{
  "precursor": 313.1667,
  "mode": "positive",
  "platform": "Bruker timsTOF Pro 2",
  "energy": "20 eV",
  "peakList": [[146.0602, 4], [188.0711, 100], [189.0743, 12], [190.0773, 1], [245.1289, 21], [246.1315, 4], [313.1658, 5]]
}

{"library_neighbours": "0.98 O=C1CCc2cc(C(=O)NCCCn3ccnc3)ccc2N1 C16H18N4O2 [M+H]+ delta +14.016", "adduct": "[M+H]+", "formula": "C17H20N4O2", "fragments": "245.1289 C14H17N2O2+; 188.0711 C11H10NO2+; 146.0602 C9H8NO+", "smiles": "CC(=O)N1CCc2cc(C(=O)NC(C)Cn3cccn3)ccc21", "name": "1-acetyl-N-[1-(1H-pyrazol-1-yl)propan-2-yl]-2,3-dihydro-1H-indole-5-carboxamide"}
